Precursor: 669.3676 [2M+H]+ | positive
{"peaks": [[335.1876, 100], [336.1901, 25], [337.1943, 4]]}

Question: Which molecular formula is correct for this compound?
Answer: C20H22N4O
Question: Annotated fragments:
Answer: 335.1876 C20H23N4O+
Question: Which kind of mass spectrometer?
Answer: Bruker timsTOF Pro 2
Question: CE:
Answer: 20 eV
Question: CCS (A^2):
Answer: 249.2
